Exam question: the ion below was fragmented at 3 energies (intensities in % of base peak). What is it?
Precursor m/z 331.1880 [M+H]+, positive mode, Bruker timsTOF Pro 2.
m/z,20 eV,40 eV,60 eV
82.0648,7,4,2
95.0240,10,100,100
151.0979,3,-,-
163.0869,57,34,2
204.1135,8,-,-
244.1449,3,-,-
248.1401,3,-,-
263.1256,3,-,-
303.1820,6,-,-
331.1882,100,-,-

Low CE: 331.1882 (C16H23N6O2+) most intense. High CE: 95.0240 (C4H3N2O+) most intense.
Q: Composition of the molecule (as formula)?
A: C16H22N6O2
Q: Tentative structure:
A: O=C(c1ccn(C2CCCC2)n1)N1CCC(O)(Cn2ccnn2)C1
